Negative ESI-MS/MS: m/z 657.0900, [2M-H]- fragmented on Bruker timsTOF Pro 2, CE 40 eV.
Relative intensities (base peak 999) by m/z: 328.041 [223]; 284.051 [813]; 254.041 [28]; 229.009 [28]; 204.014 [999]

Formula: C12H12FN3O5S
Fragments: 284.051 C11H11FN3O3S-; 204.014 C7H7FNO3S-
Groups: carboxylic acid; methoxy; sulfonamide; benzene ring; pyrazole; aryl fluoride
Smiles: COc1ccc(S(=O)(=O)Nc2cc(C(=O)O)n(C)n2)cc1F
